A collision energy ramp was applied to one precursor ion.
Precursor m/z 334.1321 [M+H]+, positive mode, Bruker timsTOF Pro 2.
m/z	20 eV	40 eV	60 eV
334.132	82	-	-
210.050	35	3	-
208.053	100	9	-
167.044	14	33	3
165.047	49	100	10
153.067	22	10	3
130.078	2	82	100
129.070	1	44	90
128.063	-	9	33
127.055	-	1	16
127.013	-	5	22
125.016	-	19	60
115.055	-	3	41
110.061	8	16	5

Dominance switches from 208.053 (C11H11ClNO+) to 130.078 (C10H10+) across the collision energy range.
Formula: C17H20ClN3O2
Smiles: C1(c2cccc(Cl)c2)CCCN1C(=O)NCc1cc(CC)no1
